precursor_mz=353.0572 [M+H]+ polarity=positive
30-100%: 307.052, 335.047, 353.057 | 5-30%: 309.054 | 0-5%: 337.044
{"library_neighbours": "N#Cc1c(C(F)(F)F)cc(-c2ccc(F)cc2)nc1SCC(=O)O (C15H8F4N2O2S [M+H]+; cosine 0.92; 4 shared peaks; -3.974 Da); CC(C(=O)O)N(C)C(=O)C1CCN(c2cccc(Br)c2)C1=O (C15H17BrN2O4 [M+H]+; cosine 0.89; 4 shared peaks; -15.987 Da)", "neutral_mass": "352.0493", "formula": "C16H11F3N2O2S", "neutral_losses": "H2O (water) to 335.047, CH2O2 (formic acid (or H2O + CO)) to 307.052", "rdbe": "11", "groups": "carboxylic acid; nitrile; thioether; benzene ring; pyridine; trifluoromethyl", "smiles": "Cc1ccc(-c2cc(C(F)(F)F)c(C#N)c(SCC(=O)O)n2)cc1", "instrument": "Bruker timsTOF Pro 2", "collision_energy": "20 eV", "ccs": "176.0"}
